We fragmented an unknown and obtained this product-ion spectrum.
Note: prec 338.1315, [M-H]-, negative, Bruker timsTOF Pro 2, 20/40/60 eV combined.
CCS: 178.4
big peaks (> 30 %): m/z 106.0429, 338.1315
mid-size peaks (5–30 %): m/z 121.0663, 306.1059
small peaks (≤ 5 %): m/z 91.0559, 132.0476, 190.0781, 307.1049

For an [M-H]- ion, the uncharged species has mass 338.1315 + 1.0073 = 339.1388 Da.
48 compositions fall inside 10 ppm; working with C19H18FN3O2 (+1.4 ppm; RDBE 12).
Product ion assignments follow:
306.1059 C18H13FN3O-, loss of methanol (CH4O)
190.0781 C10H9FN3-, loss of C9H8O2
121.0663 C8H9O-, loss of C11H8FN3O
Q: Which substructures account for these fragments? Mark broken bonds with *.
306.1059 *c1ccccc1CC(=O)Nc1c(-c2ccc(F)cc2)ncn1C
190.0781 *Nc1c(-c2ccc(F)cc2)ncn1C
121.0663 *Cc1ccccc1OC
On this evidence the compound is N-[4-(4-fluorophenyl)-1-methyl-1H-imidazol-5-yl]-2-(2-methoxyphenyl)acetamide (C19H18FN3O2), SMILES COc1ccccc1CC(=O)Nc1c(-c2ccc(F)cc2)ncn1C.
